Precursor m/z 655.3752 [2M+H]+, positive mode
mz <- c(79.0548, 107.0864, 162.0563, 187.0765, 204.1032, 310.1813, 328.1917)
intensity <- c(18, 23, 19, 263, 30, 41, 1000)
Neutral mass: 327.1834
Candidate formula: C20H25NO3
Which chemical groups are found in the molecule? amide; alcohol; benzene ring; pyrrolidine; furan
Which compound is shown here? 1-[5-(propan-2-yl)-1-benzofuran-3-carbonyl]-1-azaspiro[4.4]nonan-4-ol
Can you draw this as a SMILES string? CC(C)c1ccc2occ(C(=O)N3CCC(O)C34CCCC4)c2c1
Which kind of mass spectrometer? Bruker timsTOF Pro 2
CE: 20/40/60 eV combined
Collision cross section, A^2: 251.3
